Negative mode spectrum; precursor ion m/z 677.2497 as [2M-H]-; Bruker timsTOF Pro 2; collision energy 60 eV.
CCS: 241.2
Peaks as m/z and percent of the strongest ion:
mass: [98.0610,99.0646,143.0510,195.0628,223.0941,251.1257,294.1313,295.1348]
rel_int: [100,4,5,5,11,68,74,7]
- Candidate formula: C17H19F2NO4
- Annotate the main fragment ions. 294.1313 C16H18F2NO2-; 195.0628 C11H9F2O-; 98.0610 C5H8NO-
- Structure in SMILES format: O=C(O)C1(C(=O)NC2CCCc3cc(OC(F)F)ccc32)CCC1
